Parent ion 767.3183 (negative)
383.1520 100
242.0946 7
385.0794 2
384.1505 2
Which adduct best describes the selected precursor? [2M-H]-. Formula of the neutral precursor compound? C20H24N4O2S. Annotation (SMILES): CC1CC1C(=O)Nc1cccc(C(=O)Nc2ncc(C3CCNCC3)s2)c1. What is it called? 3-(2-methylcyclopropaneamido)-N-[5-(piperidin-4-yl)-1,3-thiazol-2-yl]benzamide. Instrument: Bruker timsTOF Pro 2. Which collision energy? 60 eV.
